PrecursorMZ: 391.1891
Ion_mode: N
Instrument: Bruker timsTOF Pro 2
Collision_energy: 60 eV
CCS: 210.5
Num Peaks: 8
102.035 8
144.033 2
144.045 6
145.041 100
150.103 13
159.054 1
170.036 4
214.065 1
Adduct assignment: [M-H]-
Mass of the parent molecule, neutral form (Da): 392.1961
Chemical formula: C21H24N6O2
Precursor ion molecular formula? C21H23N6O2-
Structural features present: amide, benzene ring, piperazine, pyrimidine
Proposed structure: Cc1cc(C(C)C)nc(N2CCN(C(=O)c3nc4ccccc4c(=O)[nH]3)CC2)n1
